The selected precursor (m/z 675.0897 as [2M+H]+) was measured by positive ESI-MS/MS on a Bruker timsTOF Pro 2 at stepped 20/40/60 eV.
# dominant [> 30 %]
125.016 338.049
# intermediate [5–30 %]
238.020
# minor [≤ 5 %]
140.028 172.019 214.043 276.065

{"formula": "C13H12ClN5O2S", "smiles": "CS(=O)c1nncn1Cc1nc(Cc2cccc(Cl)c2)no1"}
